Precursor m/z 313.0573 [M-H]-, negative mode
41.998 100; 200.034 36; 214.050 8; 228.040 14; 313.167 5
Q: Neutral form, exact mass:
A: 314.0651
Q: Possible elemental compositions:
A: C11H14ClF3N2O3 (+0.2 ppm), C14H10N4O5 (-1.7 ppm), C14H16ClFN2OS (-3.2 ppm); 33 CHNOPSFCl formulas within 5 ppm
Q: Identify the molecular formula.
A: C14H10N4O5
Q: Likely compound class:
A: Organoheterocyclic compounds > Azolidines > Imidazolidines
Q: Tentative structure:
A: O=C1CN(N=Cc2ccc(-c3ccc([N+](=O)[O-])cc3)o2)C(=O)N1
Q: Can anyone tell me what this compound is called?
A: dantrolene
Q: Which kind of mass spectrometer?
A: Orbitrap ID-X
Q: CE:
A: NCE 30
